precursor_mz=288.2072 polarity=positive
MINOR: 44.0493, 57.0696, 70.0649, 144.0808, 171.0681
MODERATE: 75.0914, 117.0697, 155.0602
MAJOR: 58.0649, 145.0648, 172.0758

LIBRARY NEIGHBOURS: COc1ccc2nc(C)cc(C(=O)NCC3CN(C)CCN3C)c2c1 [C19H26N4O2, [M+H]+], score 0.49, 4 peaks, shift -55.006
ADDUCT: [M+H]+
NEUTRAL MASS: 287.1998
FORMULA: C17H25N3O
FRAGMENTS: 172.0758 C11H10NO+; 117.0697 C9H9+; 58.0649 C3H8N+
SMILES: CC(C)Oc1ccc(-c2c[nH]cc2CN(C)CCN)cc1
INSTRUMENT: Orbitrap ID-X
COLLISION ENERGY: 60% (normalized)
